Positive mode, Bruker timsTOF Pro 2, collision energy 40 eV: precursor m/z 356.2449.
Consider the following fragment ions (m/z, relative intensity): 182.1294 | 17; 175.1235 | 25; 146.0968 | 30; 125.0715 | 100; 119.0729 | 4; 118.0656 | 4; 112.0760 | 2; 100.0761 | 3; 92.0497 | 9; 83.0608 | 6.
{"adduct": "[M+H]+", "formula": "C20H29N5O", "smiles": "CN1CCOC(CNC(c2cccnc2)C2CCC2)C1c1cncn1C", "name": "[cyclobutyl(pyridin-3-yl)methyl]({[(2S,3S)-4-methyl-3-(1-methyl-1H-imidazol-5-yl)morpholin-2-yl]methyl})amine"}
